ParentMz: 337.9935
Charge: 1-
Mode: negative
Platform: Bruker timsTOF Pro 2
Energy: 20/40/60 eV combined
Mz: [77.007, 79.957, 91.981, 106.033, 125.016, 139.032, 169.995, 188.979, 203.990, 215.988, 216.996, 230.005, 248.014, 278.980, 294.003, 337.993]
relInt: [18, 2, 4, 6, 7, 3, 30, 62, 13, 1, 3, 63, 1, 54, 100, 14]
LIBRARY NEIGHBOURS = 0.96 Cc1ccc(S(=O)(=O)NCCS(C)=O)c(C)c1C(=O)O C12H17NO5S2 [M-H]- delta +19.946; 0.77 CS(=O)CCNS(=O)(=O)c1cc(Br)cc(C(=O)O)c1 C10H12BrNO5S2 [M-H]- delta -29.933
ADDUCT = [M-H]-
NEUTRAL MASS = 339.0002
CANDIDATE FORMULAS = C11H14ClNO5S2 (+1.7 ppm), C11H8F3NO6S (-4.9 ppm), C12H9N3O5S2 (+7.1 ppm); 101 CHNOPSFCl formulas within 10 ppm
FORMULA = C11H14ClNO5S2
FRAGMENTS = 294.003 C10H13ClNO3S2-, 278.980 C9H10ClNO3S2-, 230.005 C9H9ClNO2S-, 188.979 C7H6ClO2S-, 169.995 C3H8NO3S2-
NEUTRAL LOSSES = CO2 (carbon dioxide) to 294.003
SMILES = c1(C)c(C(=O)O)cc(Cl)cc1S(=O)(=O)NCC[S+](C)[O-]
